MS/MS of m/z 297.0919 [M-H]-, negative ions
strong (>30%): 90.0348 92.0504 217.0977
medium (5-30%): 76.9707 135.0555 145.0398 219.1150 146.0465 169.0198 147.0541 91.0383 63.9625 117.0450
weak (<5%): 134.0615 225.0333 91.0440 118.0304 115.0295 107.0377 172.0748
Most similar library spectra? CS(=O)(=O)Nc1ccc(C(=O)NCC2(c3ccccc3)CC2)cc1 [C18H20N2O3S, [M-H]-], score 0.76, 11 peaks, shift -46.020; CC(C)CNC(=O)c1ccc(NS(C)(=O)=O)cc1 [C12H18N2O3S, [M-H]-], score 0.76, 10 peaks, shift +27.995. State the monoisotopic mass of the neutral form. 298.0987. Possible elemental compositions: C13H18N2O4S (+1.5 ppm), C16H17F3S (-3.8 ppm), C8H19ClN6O2S (+4.4 ppm); 45 CHNOPSFCl formulas within 10 ppm. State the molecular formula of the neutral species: C13H18N2O4S. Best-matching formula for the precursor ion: C13H17N2O4S-. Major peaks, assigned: 219.1150 C12H15N2O2-, 217.0977 C12H13N2O2-, 169.0198 C7H7NO2S-, 145.0398 C8H5N2O-, 135.0555 C7H7N2O-, 92.0504 C6H6N-, 90.0348 C6H4N-, 76.9707 CHO2S-. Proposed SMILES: CS(=O)(=O)Nc1cccc(C(=O)NCC2CCCO2)c1. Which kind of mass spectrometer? Bruker timsTOF Pro 2. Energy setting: 60 eV. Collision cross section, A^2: 169.9.
